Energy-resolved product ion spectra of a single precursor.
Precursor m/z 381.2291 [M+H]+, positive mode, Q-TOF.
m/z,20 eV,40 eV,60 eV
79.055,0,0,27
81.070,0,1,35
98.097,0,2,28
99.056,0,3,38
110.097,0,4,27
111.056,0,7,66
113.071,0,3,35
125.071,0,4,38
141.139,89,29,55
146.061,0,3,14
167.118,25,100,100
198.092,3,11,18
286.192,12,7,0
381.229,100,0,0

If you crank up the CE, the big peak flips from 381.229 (C22H29N4O2+) to 167.118 (C9H15N2O+).
{"fragments": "286.192 C17H24N3O+, 198.092 C13H12NO+, 167.118 C9H15N2O+, 146.061 C9H8NO+, 141.139 C8H17N2+, 113.071 C5H9N2O+, 111.056 C5H7N2O+, 110.097 C7H12N+", "formula": "C22H28N4O2", "smiles": "CN1C2CCC1CN(C(=O)NCc1ccc(Cn3ccccc3=O)cc1)CC2"}
